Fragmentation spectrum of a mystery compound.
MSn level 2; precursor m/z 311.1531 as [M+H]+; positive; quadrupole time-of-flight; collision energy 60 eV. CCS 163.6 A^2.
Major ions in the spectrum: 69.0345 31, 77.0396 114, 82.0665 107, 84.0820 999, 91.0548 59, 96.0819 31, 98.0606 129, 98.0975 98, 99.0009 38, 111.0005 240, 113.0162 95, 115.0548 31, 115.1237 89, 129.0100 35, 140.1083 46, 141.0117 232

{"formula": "C16H23ClN2O2", "smiles": "C1(CNC)CCN(C(=O)CCCOc2ccccc2Cl)C1", "name": "4-(2-chlorophenoxy)-1-{3-[(methylamino)methyl]pyrrolidin-1-yl}butan-1-one"}
